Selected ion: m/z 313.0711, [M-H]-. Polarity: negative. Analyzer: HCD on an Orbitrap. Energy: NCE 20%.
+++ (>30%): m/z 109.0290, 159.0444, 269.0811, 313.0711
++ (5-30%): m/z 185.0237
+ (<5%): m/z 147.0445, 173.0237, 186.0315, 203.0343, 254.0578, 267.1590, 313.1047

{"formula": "C17H14O6", "groups": "carboxylic acid; phenol; benzene ring", "smiles": "c1(C=Cc2c(C=CC(=O)O)ccc(O)c2O)ccc(O)c(O)c1", "name": "salvianolic acid F"}
